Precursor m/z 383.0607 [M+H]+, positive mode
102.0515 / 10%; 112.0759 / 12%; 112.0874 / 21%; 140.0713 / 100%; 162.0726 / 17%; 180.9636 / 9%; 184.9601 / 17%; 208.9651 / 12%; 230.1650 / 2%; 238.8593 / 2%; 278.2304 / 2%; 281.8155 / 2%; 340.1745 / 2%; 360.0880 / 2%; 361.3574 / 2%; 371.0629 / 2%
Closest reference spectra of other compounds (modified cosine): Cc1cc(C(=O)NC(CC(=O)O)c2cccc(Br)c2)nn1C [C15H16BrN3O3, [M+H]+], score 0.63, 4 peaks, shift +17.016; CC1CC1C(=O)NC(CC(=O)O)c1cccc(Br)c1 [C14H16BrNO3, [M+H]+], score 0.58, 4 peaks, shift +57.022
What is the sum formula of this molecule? C16H19BrN2O4
Which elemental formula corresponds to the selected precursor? C16H20BrN2O4+
Major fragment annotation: 180.9636 C8H6Br+; 140.0713 C7H10NO2+; 112.0759 C6H10NO+
Inferred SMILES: CN1CCC(C(=O)NC(CC(=O)O)c2cccc(Br)c2)CC1=O
What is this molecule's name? 3-(3-bromophenyl)-3-[(1-methyl-2-oxopiperidin-4-yl)formamido]propanoic acid
MS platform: Bruker timsTOF Pro 2
Which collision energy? 40 eV
CCS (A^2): 180.3
